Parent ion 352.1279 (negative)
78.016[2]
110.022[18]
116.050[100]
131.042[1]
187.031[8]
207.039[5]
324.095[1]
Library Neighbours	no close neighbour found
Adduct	[M-H]-
Formula	C17H18F3N3O2
Fragments	207.039 C7H6F3N2O2-; 116.050 C8H6N-; 110.022 C3H3F3N-
Smiles	C1(NC(=O)c2cc3ccccc3n2CC)CCN(CC(F)(F)F)C1=O
Name	1-ethyl-N-[2-oxo-1-(2,2,2-trifluoroethyl)pyrrolidin-3-yl]-1H-indole-2-carboxamide
Instrument	Bruker timsTOF Pro 2
Collision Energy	40 eV
Ccs	181.2
